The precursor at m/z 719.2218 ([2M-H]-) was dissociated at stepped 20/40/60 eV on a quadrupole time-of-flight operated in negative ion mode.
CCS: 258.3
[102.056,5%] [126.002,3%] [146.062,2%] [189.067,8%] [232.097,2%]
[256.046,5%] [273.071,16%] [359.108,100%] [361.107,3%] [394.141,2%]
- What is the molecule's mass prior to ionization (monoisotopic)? 360.1144
- Molecular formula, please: C18H20N2O4S
- Annotated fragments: 189.067 C10H9N2O2-, 102.056 C4H8NO2-
- In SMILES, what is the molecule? CC(CNC(=O)C(Cc1ccccc1)NC(=O)c1cccs1)C(=O)O
- Common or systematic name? 2-methyl-3-{3-phenyl-2-[(thiophen-2-yl)formamido]propanamido}propanoic acid
